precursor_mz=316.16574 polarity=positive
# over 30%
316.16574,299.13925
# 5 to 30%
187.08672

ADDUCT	[M+H]+
FORMULA	C17H21N3O3
NEUTRAL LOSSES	H3N (ammonia) to 299.13925
SMILES	COc1ccc2ccc(NCC3(C(N)=O)CCOCC3)nc2c1
INSTRUMENT	Orbitrap ID-X
COLLISION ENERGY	20% (normalized)
